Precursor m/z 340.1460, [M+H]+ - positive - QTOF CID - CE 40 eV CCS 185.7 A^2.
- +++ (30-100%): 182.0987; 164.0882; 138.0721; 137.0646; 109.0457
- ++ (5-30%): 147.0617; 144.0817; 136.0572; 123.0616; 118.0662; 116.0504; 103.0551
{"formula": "C19H18FN3O2", "smiles": "N#Cc1ccc(CNC(=O)N2CCOC(c3ccccc3F)C2)cc1"}
